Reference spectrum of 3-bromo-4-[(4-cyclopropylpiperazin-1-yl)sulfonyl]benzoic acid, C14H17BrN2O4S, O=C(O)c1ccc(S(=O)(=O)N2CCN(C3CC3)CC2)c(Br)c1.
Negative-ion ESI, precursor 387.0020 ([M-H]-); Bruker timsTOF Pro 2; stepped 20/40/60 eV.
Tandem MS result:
(78.9187; 506) (Br-), (154.9498; 270) (C6H4Br-), (218.9115; 999) (C6H4BrO2S-), (343.0026; 49), (343.0141; 44) (C13H16BrN2O2S-), (387.0030; 555) (C14H16BrN2O4S-)
